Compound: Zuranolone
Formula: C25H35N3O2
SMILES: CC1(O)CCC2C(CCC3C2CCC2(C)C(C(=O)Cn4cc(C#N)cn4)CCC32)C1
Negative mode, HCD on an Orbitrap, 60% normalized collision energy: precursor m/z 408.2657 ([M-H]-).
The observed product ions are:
over 30%: 106.0405 [C5H4N3-]	65.0140 [C3HN2-]
5 to 30%: 408.2642 [C25H34N3O2-]	106.0167 [C5H2N2O-]	92.0249 [C4H2N3-]	342.2422	78.0218 [C4H2N2-]	381.2537 [C24H33N2O2-]	105.0327 [C5H3N3-]
up to 5%: 133.0276 [C6H3N3O-]	50.0031 [C3N-]	120.0198
